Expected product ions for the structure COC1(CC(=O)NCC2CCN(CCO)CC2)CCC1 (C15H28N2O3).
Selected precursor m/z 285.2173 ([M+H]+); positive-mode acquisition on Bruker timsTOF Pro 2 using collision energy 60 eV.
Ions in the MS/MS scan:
- tall [30-100%]: 142.1237,98.0970
- medium [5-30%]: 167.1187,124.1128,100.0764,96.0814,88.0764,82.0659,81.0706,79.0548
- short [0-5%]: 185.1287,94.0655
